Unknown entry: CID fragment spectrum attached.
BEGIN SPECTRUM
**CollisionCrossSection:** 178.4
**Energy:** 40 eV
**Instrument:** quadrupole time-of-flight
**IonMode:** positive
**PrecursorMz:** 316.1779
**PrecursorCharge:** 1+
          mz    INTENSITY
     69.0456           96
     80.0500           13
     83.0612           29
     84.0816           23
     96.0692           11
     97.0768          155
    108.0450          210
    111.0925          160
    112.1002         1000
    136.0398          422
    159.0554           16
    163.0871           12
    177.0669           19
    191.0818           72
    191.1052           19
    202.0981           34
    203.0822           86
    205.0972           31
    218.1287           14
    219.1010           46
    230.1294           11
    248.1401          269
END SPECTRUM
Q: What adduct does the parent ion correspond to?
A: [M+H]+
Q: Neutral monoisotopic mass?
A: 315.1695
Q: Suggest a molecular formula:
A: C16H21N5O2
Q: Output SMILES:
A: CCN1CCN(C(=O)c2cc(C)nc(O)c2)CC1c1ncc[nH]1
